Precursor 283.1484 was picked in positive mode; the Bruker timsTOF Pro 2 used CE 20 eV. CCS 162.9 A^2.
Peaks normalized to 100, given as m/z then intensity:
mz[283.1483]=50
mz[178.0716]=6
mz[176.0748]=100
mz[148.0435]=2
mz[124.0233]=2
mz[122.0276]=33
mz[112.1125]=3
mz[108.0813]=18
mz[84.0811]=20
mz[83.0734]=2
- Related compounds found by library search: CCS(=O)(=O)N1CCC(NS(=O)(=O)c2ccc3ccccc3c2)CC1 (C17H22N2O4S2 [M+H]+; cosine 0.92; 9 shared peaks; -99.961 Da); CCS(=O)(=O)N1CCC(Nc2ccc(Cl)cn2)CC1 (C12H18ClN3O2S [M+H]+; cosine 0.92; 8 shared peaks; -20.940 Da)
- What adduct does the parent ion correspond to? [M+H]+
- Formula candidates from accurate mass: C14H19F5 (+1.5 ppm), C12H16F2N6 (+2.4 ppm), C14H22N2O2S (+3.3 ppm); 22 CHNOPSFCl formulas within 10 ppm
- Deduce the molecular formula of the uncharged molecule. C14H22N2O2S
- What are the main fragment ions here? 176.0748 C7H14NO2S+; 122.0276 C3H8NO2S+; 108.0813 C7H10N+; 84.0811 C5H10N+
- Structural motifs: aniline nitrogen, sulfonamide, benzene ring, piperidine
- Enter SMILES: CCS(=O)(=O)N1CCC(Nc2ccc(C)cc2)CC1
